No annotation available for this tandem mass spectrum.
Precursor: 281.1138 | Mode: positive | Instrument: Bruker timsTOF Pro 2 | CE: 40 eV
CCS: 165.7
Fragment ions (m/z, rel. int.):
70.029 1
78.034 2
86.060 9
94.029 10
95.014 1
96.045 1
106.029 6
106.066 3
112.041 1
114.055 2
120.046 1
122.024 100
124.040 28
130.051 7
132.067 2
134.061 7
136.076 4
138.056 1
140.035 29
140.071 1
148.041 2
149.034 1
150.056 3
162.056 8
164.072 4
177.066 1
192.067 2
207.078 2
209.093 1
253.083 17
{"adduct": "[M+H]+", "neutral_mass": "280.1059", "precursor_ion": "C13H17N2O5+", "fragments": "253.083 C11H13N2O5+; 140.035 C6H6NO3+; 124.040 C6H6NO2+; 122.024 C6H4NO2+; 94.029 C5H4NO+", "neutral_losses": "C2H4 (ethylene) to 253.083", "formula": "C13H16N2O5", "rdbe": "7", "groups": "carboxylic acid; amide; pyridine; morpholine", "smiles": "CCOc1ccc(C(=O)N2CCOCC2C(=O)O)cn1"}
